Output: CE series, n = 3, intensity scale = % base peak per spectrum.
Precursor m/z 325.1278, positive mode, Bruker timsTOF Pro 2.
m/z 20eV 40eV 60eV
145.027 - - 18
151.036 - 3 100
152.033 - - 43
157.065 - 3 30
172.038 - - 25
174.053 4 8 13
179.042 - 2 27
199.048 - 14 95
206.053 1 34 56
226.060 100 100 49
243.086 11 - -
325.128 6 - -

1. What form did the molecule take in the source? [M+H]+
2. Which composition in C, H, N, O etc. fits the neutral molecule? C15H15F3N4O
3. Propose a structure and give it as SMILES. O=C(CC1CC1)NC(c1cccc(C(F)(F)F)c1)c1nnc[nH]1
